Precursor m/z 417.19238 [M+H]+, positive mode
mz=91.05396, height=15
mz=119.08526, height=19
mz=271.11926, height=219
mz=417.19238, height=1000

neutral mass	416.1848
formula	C24H24N4O3
fragments	271.11926 C14H15N4O2+
smiles	CCC(C(=O)Nc1cc(-c2cn3nc(OC)ccc3n2)ccc1OC)c1ccccc1
instrument	Orbitrap ID-X
collision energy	20% (normalized)
